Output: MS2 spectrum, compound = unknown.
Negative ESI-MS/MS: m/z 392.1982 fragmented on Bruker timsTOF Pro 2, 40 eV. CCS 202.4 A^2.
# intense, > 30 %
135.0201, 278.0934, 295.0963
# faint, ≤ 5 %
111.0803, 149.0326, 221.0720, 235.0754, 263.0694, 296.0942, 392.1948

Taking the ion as [M-H]-, the neutral mass is 392.1982 + 1.0073 = 393.2055 Da.
At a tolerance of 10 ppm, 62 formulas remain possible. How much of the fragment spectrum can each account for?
C23H27N3O3 +0.6 ppm, 98%
C16H27N9OS -1.1 ppm, 96%
C18H28ClN7O +2.8 ppm, 97%
Formula C23H27N3O3 matches the most product ion signal (+0.6 ppm, 12 rings plus double bonds).
Fragment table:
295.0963 C16H13N3O3-, loss of C7H13
278.0934 C16H12N3O2-, loss of C7H14O
135.0201 C6H3N2O2-, loss of C17H23NO
Matched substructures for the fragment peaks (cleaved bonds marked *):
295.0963 *Oc1cccnc1NC(=O)c1ccc2c(c1)CCC(=O)N2C
278.0934 *c1cccnc1NC(=O)c1ccc2c(c1)CCC(=O)N2C
135.0201 *Oc1cccnc1NC(*)=O
Spectrum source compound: CN1C(=O)CCc2cc(C(=O)Nc3ncccc3OCC3CCCCC3)ccc21, C23H27N3O3.
